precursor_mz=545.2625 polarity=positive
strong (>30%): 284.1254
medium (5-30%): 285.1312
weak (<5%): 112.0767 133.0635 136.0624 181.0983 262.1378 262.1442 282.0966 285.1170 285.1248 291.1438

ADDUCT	[2M+Na]+
FORMULA	C15H19NO3
FRAGMENTS	284.1254 C15H19NNaO3+
SMILES	c1(C)ccc(C(=O)N2CCC(C)(C(=O)O)C2)cc1C
NAME	1-(3,4-dimethylbenzoyl)-3-methylpyrrolidine-3-carboxylic acid
INSTRUMENT	Bruker timsTOF Pro 2
COLLISION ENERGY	stepped 20/40/60 eV
CCS	233.9
